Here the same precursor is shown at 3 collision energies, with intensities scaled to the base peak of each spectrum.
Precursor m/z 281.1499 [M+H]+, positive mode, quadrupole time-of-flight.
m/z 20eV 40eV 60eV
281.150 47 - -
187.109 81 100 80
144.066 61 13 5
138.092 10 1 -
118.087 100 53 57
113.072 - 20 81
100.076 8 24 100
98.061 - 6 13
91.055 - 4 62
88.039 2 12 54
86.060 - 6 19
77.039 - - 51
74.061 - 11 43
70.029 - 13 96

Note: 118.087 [C5H12NO2+] is the top peak at low CE, replaced by 100.076 [C5H10NO+] once the energy is high.
- What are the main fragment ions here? 187.109 C8H15N2O3+, 144.066 C6H10NO3+, 138.092 C8H12NO+, 118.087 C5H12NO2+, 113.072 C5H9N2O+, 100.076 C5H10NO+, 98.061 C5H8NO+, 91.055 C7H7+
- Molecular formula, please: C14H20N2O4
- Predicted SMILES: O=C(NCCOc1ccccc1)N1CCOC(CO)C1
